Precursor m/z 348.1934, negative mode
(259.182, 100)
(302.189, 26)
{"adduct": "[M+HCOO]-", "neutral_mass": "303.1947", "formula": "C17H25N3O2", "fragments": "302.189 C17H24N3O2-, 259.182 C16H23N2O-", "rdbe": "7", "smiles": "Cc1cccc(C2(CNC(=O)C(C)NC(N)=O)CCCC2)c1", "instrument": "Bruker timsTOF Pro 2", "collision_energy": "20 eV", "ccs": "183.7"}
